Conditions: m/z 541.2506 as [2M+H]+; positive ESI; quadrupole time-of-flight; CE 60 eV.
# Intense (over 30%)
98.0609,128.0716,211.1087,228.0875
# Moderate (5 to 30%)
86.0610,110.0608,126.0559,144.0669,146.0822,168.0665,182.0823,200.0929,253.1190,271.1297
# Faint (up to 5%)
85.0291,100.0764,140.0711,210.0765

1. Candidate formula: C12H18N2O5
2. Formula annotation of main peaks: 271.1297 C12H19N2O5+; 253.1190 C12H17N2O4+; 228.0875 C10H14NO5+; 211.1087 C10H15N2O3+; 168.0665 C8H10NO3+; 128.0716 C6H10NO2+; 126.0559 C6H8NO2+; 98.0609 C5H8NO+
3. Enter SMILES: CN1CC(C(=O)N2CCOC(CC(=O)O)C2)CC1=O
